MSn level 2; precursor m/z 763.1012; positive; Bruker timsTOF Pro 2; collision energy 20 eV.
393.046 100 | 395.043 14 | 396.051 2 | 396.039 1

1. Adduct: [2M+Na]+
2. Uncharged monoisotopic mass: 370.0558
3. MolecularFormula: C17H14N4O2S2
